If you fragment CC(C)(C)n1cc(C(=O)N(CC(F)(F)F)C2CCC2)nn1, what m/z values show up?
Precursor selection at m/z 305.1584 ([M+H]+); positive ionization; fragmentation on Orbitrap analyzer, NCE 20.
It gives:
Strong [above 30% of base peak]: 249.096 [C9H12F3N4O+]
Medium [5-30%]: 55.054 [C4H7+]	167.043	195.049 [C5H6F3N4O+]
Weak [below 5%]: 57.070 [C4H9+]	86.024	150.016 [C5H3F3NO+]	221.090
